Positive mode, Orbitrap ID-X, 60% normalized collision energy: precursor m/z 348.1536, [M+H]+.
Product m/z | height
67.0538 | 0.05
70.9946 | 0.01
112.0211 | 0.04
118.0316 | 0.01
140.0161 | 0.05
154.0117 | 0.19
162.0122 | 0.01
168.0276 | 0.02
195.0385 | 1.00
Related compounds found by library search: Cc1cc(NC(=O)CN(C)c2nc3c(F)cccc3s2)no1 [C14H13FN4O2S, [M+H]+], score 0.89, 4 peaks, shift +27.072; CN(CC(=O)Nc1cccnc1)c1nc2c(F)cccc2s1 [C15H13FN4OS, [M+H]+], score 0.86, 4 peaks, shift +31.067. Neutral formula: C18H22FN3OS. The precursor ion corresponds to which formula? C18H23FN3OS+. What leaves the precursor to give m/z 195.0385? C9H15NO. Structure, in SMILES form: CN(CC(=O)NCCC1=CCCCC1)c1nc2c(F)cccc2s1.
